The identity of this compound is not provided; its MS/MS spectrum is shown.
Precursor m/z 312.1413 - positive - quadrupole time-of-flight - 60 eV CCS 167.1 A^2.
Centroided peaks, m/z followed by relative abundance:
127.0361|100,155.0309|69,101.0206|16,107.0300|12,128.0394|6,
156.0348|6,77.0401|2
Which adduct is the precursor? [M+H]+
Determine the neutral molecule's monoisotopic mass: 311.1333
Elemental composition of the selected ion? C16H20F2NO3+
Main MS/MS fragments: 155.0309 C8H5F2O+, 127.0361 C7H5F2+
Peak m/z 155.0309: C8H5F2O+
The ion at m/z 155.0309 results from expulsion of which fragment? C8H15NO2
Empirical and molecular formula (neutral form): C16H19F2NO3
What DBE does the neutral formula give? 7
Please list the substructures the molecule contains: carboxylic acid; amide; benzene ring; piperidine; aryl fluoride
Which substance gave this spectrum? 3-[1-(2,5-difluoro-4-methylbenzoyl)piperidin-3-yl]propanoic acid
Give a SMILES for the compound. Cc1cc(F)c(C(=O)N2CCCC(CCC(=O)O)C2)cc1F
